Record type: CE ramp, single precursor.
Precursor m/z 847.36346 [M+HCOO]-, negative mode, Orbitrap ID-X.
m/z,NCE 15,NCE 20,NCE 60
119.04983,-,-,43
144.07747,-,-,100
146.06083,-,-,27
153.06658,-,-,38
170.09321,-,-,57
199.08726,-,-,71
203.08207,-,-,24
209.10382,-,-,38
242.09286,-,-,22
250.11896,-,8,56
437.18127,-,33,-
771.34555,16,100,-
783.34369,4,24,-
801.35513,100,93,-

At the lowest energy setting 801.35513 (C40H49N8O10-) is the base peak; at the highest, 144.07747 (C5H10N3O2-) is.
{"fragments": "801.35513 C40H49N8O10-; 783.34369 C40H47N8O9-; 771.34555 C39H47N8O9-; 250.11896 C12H16N3O3-; 242.09286 C13H12N3O2-; 209.10382 C9H13N4O2-; 203.08207 C11H11N2O2-; 199.08726 C12H11N2O-", "formula": "C40H50N8O10", "name": "Dermorphin", "smiles": "CC(NC(=O)C(N)Cc1ccc(O)cc1)C(=O)NC(Cc1ccccc1)C(=O)NCC(=O)NC(Cc1ccc(O)cc1)C(=O)N1CCCC1C(=O)NC(CO)C(N)=O", "reported_from": "Agalychnis callidryas"}
